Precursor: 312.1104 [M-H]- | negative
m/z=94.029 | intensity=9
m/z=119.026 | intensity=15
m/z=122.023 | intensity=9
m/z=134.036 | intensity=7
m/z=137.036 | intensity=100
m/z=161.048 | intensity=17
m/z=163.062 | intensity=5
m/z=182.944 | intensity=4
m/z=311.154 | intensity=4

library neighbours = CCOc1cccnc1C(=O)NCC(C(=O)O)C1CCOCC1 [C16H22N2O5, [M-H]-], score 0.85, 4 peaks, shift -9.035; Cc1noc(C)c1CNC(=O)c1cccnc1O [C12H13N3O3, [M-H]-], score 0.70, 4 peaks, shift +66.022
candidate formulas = C15H15N5O3 (+0.6 ppm), C13H17F2N5S (+1.3 ppm), C11H23NO7S (-5.9 ppm), C13H22F3NS2 (+9.9 ppm); 36 CHNOPSFCl formulas within 10 ppm
formula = C15H15N5O3
fragments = 161.048 C7H5N4O-, 137.036 C6H5N2O2-, 119.026 C6H3N2O-
smiles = O(CC)c1cccnc1C(=O)NCc1nc(-c2ccco2)n[nH]1
name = 3-ethoxy-N-{[3-(furan-2-yl)-1H-1,2,4-triazol-5-yl]methyl}pyridine-2-carboxamide
instrument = Bruker timsTOF Pro 2
collision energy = 40 eV
ccs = 183.9
